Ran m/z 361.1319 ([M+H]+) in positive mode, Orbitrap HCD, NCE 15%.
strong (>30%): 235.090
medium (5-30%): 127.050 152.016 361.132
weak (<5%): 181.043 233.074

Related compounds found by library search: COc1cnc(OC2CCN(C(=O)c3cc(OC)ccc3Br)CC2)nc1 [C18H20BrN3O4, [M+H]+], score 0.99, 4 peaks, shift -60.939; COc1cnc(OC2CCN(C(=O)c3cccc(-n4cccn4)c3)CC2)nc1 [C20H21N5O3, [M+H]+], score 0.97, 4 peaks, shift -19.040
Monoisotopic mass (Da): 360.1256
Neutral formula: C17H20N4O3S
Candidate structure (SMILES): COc1cnc(OC2CCN(C(=O)c3cccnc3SC)CC2)nc1
